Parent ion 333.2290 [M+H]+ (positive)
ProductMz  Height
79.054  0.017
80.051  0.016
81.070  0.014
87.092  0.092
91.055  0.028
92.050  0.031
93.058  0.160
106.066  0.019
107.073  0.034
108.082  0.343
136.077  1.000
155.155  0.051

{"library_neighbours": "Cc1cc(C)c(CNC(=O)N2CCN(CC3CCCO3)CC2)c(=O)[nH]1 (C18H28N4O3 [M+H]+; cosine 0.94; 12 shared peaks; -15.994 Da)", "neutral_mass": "332.2212", "candidate_formulas": "C18H28N4O2 (+1.5 ppm), C18H36OS2 (+2.9 ppm), C17H32O6 (+5.5 ppm), C11H25FN10O (+6.1 ppm); 15 CHNOPSFCl formulas within 10 ppm", "formula": "C18H28N4O2", "smiles": "Cc1cc(C)c(CNC(=O)N2CCN(C3CCCC3)CC2)c(=O)[nH]1", "instrument": "Bruker timsTOF Pro 2", "collision_energy": "60 eV", "ccs": "185.6"}
